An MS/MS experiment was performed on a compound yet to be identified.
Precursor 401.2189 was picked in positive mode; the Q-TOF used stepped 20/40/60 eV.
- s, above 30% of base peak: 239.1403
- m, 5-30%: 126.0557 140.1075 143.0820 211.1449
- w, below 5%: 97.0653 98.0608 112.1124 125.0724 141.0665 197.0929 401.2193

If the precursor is [M+H]+, then M = 401.2189 - 1.0073 = 400.2116 Da.
Tolerance 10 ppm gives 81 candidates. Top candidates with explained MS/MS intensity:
C14H28N10O2S -0.3 ppm, 100%
C21H28N4O4 +1.4 ppm, 100%
C18H29FN4O5 -1.4 ppm, 100%
Fragment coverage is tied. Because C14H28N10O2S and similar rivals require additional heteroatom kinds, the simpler C21H28N4O4 is chosen (+1.4 ppm; RDBE 10).
Assign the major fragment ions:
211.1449 C11H19N2O2+, loss of C10H10N2O2
143.0820 C6H11N2O2+, loss of C15H18N2O2
140.1075 C8H14NO+, loss of C13H15N3O3
126.0557 C6H8NO2+, loss of C15H21N3O2
98.0608 C5H8NO+, loss of C16H21N3O3
Pieces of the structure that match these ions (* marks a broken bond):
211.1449 *CCC(=O)N1CCNC(=O)C1CC(C)C
140.1075 *CCNC(=O)C(*)CC(C)C
Formula C21H28N4O4 - structure CCOc1ccc(-c2noc(CCC(=O)N3CCNC(=O)C3CC(C)C)n2)cc1.
Positional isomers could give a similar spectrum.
